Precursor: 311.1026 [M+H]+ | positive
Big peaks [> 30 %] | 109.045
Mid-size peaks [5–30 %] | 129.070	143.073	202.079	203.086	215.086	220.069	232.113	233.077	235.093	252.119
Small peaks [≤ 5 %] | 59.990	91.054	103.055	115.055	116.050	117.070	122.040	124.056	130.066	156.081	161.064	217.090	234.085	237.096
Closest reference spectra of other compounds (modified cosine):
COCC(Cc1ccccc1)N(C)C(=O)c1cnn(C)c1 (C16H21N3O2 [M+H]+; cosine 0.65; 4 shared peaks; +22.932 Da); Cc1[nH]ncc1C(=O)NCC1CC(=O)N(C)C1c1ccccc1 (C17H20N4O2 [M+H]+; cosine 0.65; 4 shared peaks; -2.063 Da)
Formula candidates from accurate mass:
C17H20ClFS (-1.6 ppm), C10H20ClN4O3P (-2.7 ppm), C10H11F5N6 (-3.9 ppm), C18H15FN2S (+4.3 ppm); 29 CHNOPSFCl formulas within 5 ppm
Assigned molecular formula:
C18H15FN2S
Substructure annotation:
benzene ring, aryl fluoride
Name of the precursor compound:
4-(4-fluorophenyl)-3,4,5,6-tetrahydrobenzo[h]quinazoline-2(1H)-thione
Can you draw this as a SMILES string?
Fc1ccc(C2NC(=S)NC3=C2CCc2ccccc23)cc1
Instrument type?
Orbitrap ID-X
Which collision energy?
NCE 60
